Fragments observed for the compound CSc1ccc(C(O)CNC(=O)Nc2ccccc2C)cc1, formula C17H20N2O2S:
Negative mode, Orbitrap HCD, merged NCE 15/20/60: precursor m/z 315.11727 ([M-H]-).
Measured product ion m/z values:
strong (>30%): 41.99800 [CNO-] 208.04269 [C10H10NO2S-]
medium (5-30%): 106.06551 [C7H8N-] 109.01107 [C6H5S-] 164.01668 [C8H6NOS-] 165.02443 [C8H7NOS-] 180.04797 [C9H10NOS-]
weak (<5%): 123.02666 [C7H7S-] 167.01622
